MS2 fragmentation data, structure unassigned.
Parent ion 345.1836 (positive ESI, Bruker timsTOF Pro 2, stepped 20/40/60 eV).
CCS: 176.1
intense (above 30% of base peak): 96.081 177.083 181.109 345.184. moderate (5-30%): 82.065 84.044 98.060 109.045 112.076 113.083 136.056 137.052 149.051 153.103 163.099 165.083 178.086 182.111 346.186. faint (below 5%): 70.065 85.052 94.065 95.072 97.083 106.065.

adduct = [M+H]+
neutral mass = 344.1761
fragments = 181.109 C8H13N4O+, 177.083 C10H10FN2+, 165.083 C9H10FN2+, 112.076 C6H10NO+, 96.081 C6H10N+
diagnostic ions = 109.045 = fluorobenzyl; 70.065 = pyrrolinium (proline/pyrrolidine immonium)
formula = C17H21FN6O
rdbe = 10
groups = alcohol; tertiary amine; benzene ring; pyrrolidine; imidazole; aryl fluoride
smiles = CCn1c(CN2CCC(O)(Cn3ccnn3)C2)nc2c(F)cccc21
